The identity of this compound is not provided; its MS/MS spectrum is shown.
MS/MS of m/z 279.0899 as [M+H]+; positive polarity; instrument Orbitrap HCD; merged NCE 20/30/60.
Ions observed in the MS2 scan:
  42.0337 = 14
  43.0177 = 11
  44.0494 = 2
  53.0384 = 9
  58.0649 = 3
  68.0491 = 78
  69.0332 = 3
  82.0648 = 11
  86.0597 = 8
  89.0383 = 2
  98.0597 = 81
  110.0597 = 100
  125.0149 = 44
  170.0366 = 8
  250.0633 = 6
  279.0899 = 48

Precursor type [M+H]+; M(neutral) = 279.0899 - 1.0073 = 278.0826 Da.
Formula: C14H15ClN2O2, +1.5 ppm, RDBE 8 (one of 19 candidates at 5 ppm).
Assign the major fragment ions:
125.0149 C7H6Cl+, loss of C7H10N2O2; chlorobenzyl
110.0597 C6H8NO+, loss of C8H8ClNO
98.0597 C5H8NO+, loss of C9H8ClNO
82.0648 C5H8N+, loss of C9H8ClNO2
68.0491 C4H6N+, loss of C10H10ClNO2
43.0177 C2H3O+, loss of C12H13ClN2O
42.0337 C2H4N+, loss of C12H12ClNO2
Annotation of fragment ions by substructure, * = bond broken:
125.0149 *Cc1cccc(Cl)c1
110.0597 *Cc1c(C)noc1C
98.0597 *c1c(C)noc1C
We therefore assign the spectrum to Cc1noc(C)c1CNC(=O)Cc1cccc(Cl)c1, a compound of formula C14H15ClN2O2.
